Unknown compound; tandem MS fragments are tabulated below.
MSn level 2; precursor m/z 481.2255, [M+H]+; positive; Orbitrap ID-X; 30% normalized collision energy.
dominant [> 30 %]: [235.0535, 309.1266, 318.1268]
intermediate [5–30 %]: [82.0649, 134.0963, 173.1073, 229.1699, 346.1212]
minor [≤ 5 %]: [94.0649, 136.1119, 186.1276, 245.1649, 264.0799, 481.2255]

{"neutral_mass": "480.2195", "precursor_ion": "C26H33N4O3S+", "fragments": "346.1212 C17H20N3O3S+; 318.1268 C16H20N3O2S+; 309.1266 C15H21N2O3S+; 235.0535 C11H11N2O2S+; 229.1699 C15H21N2+; 173.1073 C11H13N2+; 134.0963 C9H12N+; 82.0649 C5H8N+", "formula": "C26H32N4O3S", "rdbe": "13", "groups": "amide; sulfonamide; benzene ring; piperidine; pyrazole", "smiles": "Cc1cc(C)c(NC(=O)C2CCN(S(=O)(=O)c3c(C)nn(-c4ccccc4)c3C)CC2)c(C)c1", "name": "1-[(3,5-DIMETHYL-1-PHENYL-1H-PYRAZOL-4-YL)SULFONYL]-N-(2,4,6-TRIMETHYLPHENYL)PIPERIDINE-4-CARBOXAMIDE"}
